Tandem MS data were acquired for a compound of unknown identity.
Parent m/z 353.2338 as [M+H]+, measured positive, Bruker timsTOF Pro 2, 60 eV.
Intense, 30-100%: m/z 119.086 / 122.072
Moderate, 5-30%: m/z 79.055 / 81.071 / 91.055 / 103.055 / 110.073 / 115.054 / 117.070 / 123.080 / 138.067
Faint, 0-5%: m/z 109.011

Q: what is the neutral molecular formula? C21H28N4O. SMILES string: CN(C)c1cc(C(=O)N2CCC(N3CCCC3)CC2)nc2ccccc12.
